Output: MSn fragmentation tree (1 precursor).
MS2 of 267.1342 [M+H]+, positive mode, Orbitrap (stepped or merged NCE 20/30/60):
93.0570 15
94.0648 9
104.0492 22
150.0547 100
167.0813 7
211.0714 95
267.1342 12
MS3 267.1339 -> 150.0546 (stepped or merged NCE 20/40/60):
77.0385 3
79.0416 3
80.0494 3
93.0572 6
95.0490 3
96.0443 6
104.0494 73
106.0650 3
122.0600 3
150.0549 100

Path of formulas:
C13H19N2O4+ -(C5H11NO2)-> C8H8NO2+
- Predicted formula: C13H18N2O4
- Compound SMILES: CC(C)(C)OC(=O)NC(Cc1ccncc1)C(=O)O
